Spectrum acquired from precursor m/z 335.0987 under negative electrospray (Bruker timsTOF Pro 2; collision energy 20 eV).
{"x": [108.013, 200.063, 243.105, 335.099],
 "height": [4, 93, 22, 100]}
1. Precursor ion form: [M-H]-
2. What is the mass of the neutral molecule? 336.1056
3. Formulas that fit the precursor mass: C15H17FN4O2S (+1.0 ppm), C12H15F3N4O4 (+4.3 ppm), C19H19ClF2O (-9.7 ppm); 82 CHNOPSFCl formulas within 10 ppm
4. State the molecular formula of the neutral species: C15H17FN4O2S
5. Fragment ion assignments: 243.105 C13H12FN4-; 200.063 C11H7FN3-; 108.013 C2H6NO2S-
6. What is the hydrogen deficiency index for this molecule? 9
7. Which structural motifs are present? nitrile; sulfonamide; benzene ring; pyridine; aryl fluoride
8. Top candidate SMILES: CCS(=O)(=O)NCCNc1c(C#N)cnc2c(C)cc(F)cc12
